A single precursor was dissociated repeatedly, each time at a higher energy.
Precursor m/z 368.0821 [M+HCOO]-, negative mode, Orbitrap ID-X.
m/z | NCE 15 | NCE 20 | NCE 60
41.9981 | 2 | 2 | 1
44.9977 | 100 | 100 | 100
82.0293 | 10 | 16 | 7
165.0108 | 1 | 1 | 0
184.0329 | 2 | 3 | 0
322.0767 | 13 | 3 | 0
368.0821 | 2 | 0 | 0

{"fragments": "322.0767 C15H14ClFN3O2-, 82.0293 C4H4NO-", "formula": "C15H15ClFN3O2", "smiles": "Cc1cc(CNC(=O)NC2CC2c2ccc(Cl)c(F)c2)no1"}
